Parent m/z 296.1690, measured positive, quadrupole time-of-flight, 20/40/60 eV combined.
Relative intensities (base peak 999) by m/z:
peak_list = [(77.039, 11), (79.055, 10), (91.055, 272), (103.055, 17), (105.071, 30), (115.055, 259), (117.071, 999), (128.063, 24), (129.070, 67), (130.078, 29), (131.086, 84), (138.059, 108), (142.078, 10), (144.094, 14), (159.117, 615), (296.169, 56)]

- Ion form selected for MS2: [M+H]+
- MolecularFormula: C16H25NO2S
- Structure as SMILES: CCS(=O)(=O)CCNC1CC(c2ccccc2)C1(C)C
